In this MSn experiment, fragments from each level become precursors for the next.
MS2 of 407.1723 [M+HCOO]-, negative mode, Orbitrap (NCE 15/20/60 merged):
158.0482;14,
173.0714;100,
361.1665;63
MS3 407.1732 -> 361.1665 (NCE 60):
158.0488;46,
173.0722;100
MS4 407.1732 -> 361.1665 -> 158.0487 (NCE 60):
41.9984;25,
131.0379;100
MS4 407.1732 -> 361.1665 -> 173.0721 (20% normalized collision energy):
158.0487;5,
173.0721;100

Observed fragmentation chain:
C22H23N4O4- -(CH2O2)-> C21H21N4O2- -(C12H15N2O)-> C9H6N2O-
C22H23N4O4- -(CH2O2)-> C21H21N4O2- -(C11H12N2O)-> C10H9N2O-
Top-ranked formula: C21H22N4O2
Annotated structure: Cn1c(=O)ccc2ccc(NC(=O)NCCN3CCc4ccccc43)cc21
